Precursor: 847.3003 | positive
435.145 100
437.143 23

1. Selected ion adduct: [2M+Na]+
2. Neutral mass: 412.1554
3. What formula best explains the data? C23H25ClN2O3
4. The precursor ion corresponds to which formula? C46H50Cl2N4NaO6+
5. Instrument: Bruker timsTOF Pro 2
6. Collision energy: 60 eV
7. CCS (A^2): 279.4
